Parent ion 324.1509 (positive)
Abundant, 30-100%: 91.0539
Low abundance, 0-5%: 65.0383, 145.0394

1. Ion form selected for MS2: [M+H]+
2. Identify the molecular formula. C19H18FN3O
3. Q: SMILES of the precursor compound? N1(Cc2ccccc2)CCC(F)(c2nc(-c3ccccc3)no2)C1
4. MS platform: Orbitrap ID-X
5. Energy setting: NCE 60
